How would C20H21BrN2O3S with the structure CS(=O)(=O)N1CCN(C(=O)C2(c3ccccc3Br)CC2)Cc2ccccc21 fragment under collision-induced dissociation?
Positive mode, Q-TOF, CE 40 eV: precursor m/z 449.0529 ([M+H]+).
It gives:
# STRONG, 30-100%
116.0625 [C9H8+]; 194.9810 [C9H8Br+]
# MEDIUM, 5-30%
115.0544 [C9H7+]
# WEAK, 0-5%
222.9764 [C10H8BrO+]
Collision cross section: 184.4
